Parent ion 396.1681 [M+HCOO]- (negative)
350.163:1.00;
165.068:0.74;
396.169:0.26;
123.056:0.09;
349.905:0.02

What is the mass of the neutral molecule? 351.1695
Molecular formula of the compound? C19H21N5O2
Formula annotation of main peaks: 350.163 C19H20N5O2-, 165.068 C8H9N2O2-, 123.056 C6H7N2O-
Which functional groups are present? amide; nitrile; pyridine; pyrrolidine
Exam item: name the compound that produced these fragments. N-[(4-{[1-(5-cyano-6-methylpyridin-2-yl)pyrrolidin-3-yl]oxy}pyridin-2-yl)methyl]acetamide
In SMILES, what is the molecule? CC(=O)NCc1cc(OC2CCN(c3ccc(C#N)c(C)n3)C2)ccn1
Instrument: Bruker timsTOF Pro 2
CE: 20 eV
Collision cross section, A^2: 202.7
